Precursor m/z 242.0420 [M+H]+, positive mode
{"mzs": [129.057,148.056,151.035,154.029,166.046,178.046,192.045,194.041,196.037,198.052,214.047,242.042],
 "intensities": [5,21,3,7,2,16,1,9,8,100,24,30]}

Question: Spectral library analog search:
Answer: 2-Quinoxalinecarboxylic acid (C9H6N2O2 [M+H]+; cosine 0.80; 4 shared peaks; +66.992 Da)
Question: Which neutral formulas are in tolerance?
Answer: C9H3N7O2 (-0.4 ppm), C11H6F3NO2 (-1.4 ppm), C6H12NO7P (-1.7 ppm), C7H12ClNO6 (-2.5 ppm), C14H5F2NO (+3.3 ppm); 10 CHNOPSFCl formulas within 5 ppm
Question: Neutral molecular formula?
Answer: C11H6F3NO2
Question: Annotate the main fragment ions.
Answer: 214.047 C10H7F3NO+, 198.052 C10H7F3N+, 196.037 C10H5F3N+, 194.041 C10H6F2NO+, 178.046 C10H6F2N+, 154.029 C10H4NO+, 129.057 C9H7N+
Question: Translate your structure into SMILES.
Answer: O=C(O)c1cnc2ccccc2c1C(F)(F)F
Question: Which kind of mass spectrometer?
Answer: Orbitrap ID-X
Question: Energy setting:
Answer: NCE 45
